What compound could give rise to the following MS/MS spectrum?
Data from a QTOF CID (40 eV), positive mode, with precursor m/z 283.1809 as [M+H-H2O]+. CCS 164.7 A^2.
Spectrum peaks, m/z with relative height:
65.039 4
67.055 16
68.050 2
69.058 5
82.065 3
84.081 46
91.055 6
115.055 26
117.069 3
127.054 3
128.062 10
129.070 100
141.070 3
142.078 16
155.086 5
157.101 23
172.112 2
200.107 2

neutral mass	300.1838
precursor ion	C18H23N2O+
fragments	129.070 C10H9+; 115.055 C9H7+; 84.081 C5H10N+
diagnostic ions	91.055 = benzyl/tropylium
formula	C18H24N2O2
rdbe	8
groups	alcohol; urea; benzene ring
smiles	O=C(NCC(O)C1CC1)NCC1CC12CCc1ccccc12
